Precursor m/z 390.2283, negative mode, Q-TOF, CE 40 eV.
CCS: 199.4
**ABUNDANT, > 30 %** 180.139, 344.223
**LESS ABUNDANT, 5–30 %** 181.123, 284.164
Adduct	[M+HCOO]-
Neutral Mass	345.2304
Formula	C21H31NO3
Rdbe	7
Smiles	COc1ccc(C(CCO)NC(=O)C2CCCC3CCCCC32)cc1
